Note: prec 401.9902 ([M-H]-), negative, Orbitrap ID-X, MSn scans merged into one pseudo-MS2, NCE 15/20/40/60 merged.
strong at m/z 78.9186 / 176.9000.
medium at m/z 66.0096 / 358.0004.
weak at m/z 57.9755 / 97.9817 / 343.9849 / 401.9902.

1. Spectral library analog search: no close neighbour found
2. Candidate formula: C17H14BrN3O2S
3. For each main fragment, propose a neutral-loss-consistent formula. 358.0004 C16H13BrN3S-, 176.9000 C2BrN3S-, 78.9186 Br-
4. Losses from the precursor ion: CO2 (carbon dioxide) to 358.0004
5. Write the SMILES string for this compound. O=C(O)CSc1nnc(Br)n1-c1ccc(C2CC2)c2ccccc12
6. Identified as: Lesinurad
